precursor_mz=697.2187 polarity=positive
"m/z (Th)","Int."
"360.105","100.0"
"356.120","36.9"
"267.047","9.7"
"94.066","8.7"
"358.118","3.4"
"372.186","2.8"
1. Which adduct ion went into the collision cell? [2M+Na]+
2. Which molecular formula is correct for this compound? C15H14F3N5O
3. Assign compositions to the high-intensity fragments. 360.105 C15H14F3N5NaO+; 267.047 C9H7F3N4NaO+
4. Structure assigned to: N-methyl-N-[(1-methyl-1H-pyrrol-2-yl)methyl]-7-(trifluoromethyl)pyrazolo[1,5-a]pyrimidine-2-carboxamide
5. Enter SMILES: CN(Cc1cccn1C)C(=O)c1cc2nccc(C(F)(F)F)n2n1
6. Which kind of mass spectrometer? Bruker timsTOF Pro 2
7. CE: 20/40/60 eV combined
8. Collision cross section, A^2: 248.7
